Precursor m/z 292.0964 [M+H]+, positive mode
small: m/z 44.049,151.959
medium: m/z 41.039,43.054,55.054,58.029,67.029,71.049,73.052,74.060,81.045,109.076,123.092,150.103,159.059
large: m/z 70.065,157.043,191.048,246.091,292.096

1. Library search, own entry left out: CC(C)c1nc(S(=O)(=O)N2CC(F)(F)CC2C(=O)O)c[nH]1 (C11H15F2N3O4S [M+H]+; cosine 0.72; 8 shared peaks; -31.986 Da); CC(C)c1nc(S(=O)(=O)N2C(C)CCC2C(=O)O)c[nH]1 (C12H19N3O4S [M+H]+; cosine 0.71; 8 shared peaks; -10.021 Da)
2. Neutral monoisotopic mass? 291.0889
3. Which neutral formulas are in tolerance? C10H17N3O5S (+0.8 ppm), C18H13NO3 (-1.4 ppm), C13H16F3NOS (-4.6 ppm); 22 CHNOPSFCl formulas within 5 ppm
4. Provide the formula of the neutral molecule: C10H17N3O5S
5. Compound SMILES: CC(C)c1ncc(S(=O)(=O)NC(COC)C(=O)O)[nH]1
6. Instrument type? Orbitrap ID-X, MSn scans merged into one pseudo-MS2
7. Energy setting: NCE 20/30/40/60 merged
